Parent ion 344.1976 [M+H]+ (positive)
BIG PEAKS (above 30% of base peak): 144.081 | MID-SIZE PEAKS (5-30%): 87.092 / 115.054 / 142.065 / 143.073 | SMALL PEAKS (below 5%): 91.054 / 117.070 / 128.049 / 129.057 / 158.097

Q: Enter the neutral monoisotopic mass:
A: 343.1896
Q: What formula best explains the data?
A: C19H25N3O3
Q: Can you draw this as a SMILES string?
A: Cc1ccc2[nH]cc(CCC(=O)N3CCN(C(=O)C(C)O)CC3)c2c1
Q: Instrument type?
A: Bruker timsTOF Pro 2
Q: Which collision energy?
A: 60 eV
Q: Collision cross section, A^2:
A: 174.9
